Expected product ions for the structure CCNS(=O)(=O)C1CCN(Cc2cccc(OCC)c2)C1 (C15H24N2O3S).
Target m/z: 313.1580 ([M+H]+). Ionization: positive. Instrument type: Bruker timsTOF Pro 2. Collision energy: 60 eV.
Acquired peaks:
#Product m/z	RA	annotation
65.039	4	C5H5+
77.039	67	C6H5+
79.054	29	C6H7+
91.055	35	C7H7+
105.070	4	C8H9+
107.050	100	C7H7O+
135.081	14	C9H11O+
CCS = 176.2
